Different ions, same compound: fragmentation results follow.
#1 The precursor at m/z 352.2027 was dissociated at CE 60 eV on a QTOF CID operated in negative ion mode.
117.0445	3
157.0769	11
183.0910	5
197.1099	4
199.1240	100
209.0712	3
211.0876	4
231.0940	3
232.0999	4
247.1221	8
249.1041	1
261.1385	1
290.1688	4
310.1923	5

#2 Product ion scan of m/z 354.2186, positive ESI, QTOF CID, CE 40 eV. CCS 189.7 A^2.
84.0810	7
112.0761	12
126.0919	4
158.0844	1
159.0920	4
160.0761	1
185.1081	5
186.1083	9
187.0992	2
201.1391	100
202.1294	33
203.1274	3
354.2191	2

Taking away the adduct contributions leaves 353.2100 from 352.2027 as [M-H]-; 353.2113 from 354.2186 as [M+H]+.
Neutral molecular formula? C21H27N3O2. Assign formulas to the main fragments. from the [M-H]- precursor, 310.1923 C19H24N3O-; 247.1221 C17H15N2-; 199.1240 C13H15N2-; 183.0910 C12H11N2-; 157.0769 C10H9N2-. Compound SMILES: CC(=O)N1CCC(C(=O)Nc2c(C(C)C)c(C)nc3ccccc23)CC1.
